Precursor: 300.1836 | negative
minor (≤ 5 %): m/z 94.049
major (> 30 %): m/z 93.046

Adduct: [M-H]-
Candidate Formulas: C8H25ClFN9 (+1.1 ppm), C16H23N5O (+2.0 ppm), C15H28ClN3O (-4.0 ppm), C11H23F4N5 (+6.4 ppm), C15H27NO5 (+6.5 ppm); 10 CHNOPSFCl formulas within 10 ppm
Formula: C16H23N5O
Precursor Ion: C16H22N5O-
Smiles: c1(C(C)NC(=O)Nc2cccnc2)cn(C(C)(C)C)nc1C
Instrument: Bruker timsTOF Pro 2
Collision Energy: 40 eV
Ccs: 183.0
